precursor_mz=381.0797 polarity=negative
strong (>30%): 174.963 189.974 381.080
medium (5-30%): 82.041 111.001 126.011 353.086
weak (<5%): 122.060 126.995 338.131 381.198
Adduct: [M-H]-
Candidate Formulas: C16H19ClN4O3S (+0.9 ppm), C9H25Cl2N6O2PS (-1.2 ppm), C17H12ClFN8 (+3.2 ppm), C21H15FO6 (+4.5 ppm), C19H15FN4O2S (-7.8 ppm); 181 CHNOPSFCl formulas within 10 ppm
Formula: C16H19ClN4O3S
Smiles: CCn1nccc1N1CCCC(NS(=O)(=O)c2ccc(Cl)cc2)C1=O
Instrument: Bruker timsTOF Pro 2
Collision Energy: 20/40/60 eV combined
Ccs: 184.6
